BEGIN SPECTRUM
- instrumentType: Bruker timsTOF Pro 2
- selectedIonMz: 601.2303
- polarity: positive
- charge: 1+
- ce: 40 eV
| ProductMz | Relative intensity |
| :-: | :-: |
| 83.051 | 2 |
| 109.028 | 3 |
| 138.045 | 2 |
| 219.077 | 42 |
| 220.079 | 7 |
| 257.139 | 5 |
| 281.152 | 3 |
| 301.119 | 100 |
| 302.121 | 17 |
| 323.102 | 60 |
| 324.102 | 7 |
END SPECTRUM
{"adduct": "[2M+H]+", "formula": "C16H16N2O4", "fragments": "301.119 C16H17N2O4+, 219.077 C11H11N2O3+", "groups": "amide; carbamate; benzene ring; furan", "smiles": "Cc1ccoc1C(=O)Nc1cccc(N2CCOC2=O)c1C"}
